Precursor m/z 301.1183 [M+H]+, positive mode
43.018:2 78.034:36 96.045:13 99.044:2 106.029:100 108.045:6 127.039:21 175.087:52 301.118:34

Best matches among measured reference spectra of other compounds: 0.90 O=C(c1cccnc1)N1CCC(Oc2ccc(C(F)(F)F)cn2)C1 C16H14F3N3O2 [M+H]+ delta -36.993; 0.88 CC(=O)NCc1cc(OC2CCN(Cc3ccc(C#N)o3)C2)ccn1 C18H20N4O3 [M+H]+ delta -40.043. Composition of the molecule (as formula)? C16H16N2O4. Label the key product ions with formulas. 175.087 C10H11N2O+; 127.039 C6H7O3+; 106.029 C6H4NO+; 96.045 C5H6NO+; 78.034 C5H4N+. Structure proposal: Cc1cc(OC2CCN(C(=O)c3cccnc3)C2)cc(=O)o1. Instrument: Orbitrap ID-X. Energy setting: merged NCE 20/30/60.
